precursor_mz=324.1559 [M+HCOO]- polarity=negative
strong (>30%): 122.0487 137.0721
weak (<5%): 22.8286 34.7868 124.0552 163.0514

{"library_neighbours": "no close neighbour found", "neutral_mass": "279.1583", "formula": "C14H21N3O3", "fragments": "137.0721 C7H9N2O-; 122.0487 C6H6N2O-", "smiles": "Cc1cc(=O)n(C)cc1NC(=O)NC(C)C1CCCO1", "name": "1-(1,4-dimethyl-6-oxo-1,6-dihydropyridin-3-yl)-3-[1-(oxolan-2-yl)ethyl]urea", "instrument": "Bruker timsTOF Pro 2", "collision_energy": "40 eV", "ccs": "181.3"}
